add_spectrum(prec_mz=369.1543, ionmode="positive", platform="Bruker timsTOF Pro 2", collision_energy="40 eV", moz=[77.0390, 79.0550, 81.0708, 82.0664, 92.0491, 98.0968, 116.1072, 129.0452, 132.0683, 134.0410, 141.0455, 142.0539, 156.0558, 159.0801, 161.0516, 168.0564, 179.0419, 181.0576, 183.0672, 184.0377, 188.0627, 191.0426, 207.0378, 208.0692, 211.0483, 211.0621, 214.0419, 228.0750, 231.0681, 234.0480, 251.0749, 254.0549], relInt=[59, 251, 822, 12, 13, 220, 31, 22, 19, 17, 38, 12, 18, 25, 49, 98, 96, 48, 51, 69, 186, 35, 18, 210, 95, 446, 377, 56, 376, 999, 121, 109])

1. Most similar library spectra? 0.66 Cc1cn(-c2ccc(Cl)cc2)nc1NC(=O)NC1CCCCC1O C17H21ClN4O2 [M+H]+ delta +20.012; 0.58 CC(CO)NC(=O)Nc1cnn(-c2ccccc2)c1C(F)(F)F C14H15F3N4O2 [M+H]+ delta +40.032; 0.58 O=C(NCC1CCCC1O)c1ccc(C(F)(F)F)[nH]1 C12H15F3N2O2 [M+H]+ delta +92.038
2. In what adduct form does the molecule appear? [M+H]+
3. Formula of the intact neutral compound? C17H19F3N4O2
4. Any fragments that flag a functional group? 77.0390 = phenyl
5. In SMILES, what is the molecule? CC1(C)C(O)CC1NC(=O)Nc1cnn(-c2ccccc2)c1C(F)(F)F
